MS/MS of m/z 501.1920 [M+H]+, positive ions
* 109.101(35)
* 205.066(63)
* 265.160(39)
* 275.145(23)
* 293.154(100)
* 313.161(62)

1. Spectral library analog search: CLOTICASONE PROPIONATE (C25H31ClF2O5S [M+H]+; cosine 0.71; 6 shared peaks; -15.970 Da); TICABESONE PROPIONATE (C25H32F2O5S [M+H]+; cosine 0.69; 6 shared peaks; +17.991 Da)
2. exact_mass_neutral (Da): 500.1844
3. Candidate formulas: C25H31F3O5S (+0.6 ppm), C23H26ClFN8O2 (-0.8 ppm), C17H31Cl2F5N6O (-1.9 ppm), C20H38Cl2F3O4P (+2.1 ppm); 186 CHNOPSFCl formulas within 5 ppm
4. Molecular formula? C25H31F3O5S
5. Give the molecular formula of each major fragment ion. 313.161 C17H23F2O3+; 275.145 C17H20FO2+; 265.160 C16H22FO2+; 205.066 C12H10FO2+; 109.101 C8H13+
6. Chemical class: Steroids and steroid derivatives / Steroid esters
7. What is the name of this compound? Fluticasone propionate
8. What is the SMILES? CCC(=O)OC1(C(=O)SCF)C(C)CC2C3CC(F)C4=CC(=O)C=CC4(C)C3(F)C(O)CC21C
9. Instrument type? Orbitrap ID-X
10. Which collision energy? NCE 20
